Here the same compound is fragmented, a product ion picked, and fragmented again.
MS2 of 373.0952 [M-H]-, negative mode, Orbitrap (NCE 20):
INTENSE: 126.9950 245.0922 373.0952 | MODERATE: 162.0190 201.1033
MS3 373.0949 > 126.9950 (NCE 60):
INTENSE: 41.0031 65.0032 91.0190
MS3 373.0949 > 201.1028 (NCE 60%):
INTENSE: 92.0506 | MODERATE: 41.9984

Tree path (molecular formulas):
C19H18ClN2O4- -(C13H14N2O3)-> C6H4ClO-
C19H18ClN2O4- -(C7H5ClO3)-> C12H13N2O-
Formula	C19H19ClN2O4
Smiles	O=C(O)c1cccc(NC(=O)N2CCC(Oc3ccccc3Cl)CC2)c1
